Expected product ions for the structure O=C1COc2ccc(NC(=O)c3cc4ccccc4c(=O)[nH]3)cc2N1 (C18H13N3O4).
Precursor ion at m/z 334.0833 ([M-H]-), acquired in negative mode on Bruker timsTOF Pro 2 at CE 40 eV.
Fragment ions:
DOMINANT, above 30% of base peak: [144.046 [C9H6NO-], 161.036 [C8H5N2O2-]]
INTERMEDIATE, 5-30%: [189.031 [C9H5N2O3-], 292.074 [C16H10N3O3-]]
MINOR, below 5%: [116.051 [C8H6N-], 159.020 [C8H3N2O2-]]
CCS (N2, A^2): 180.6
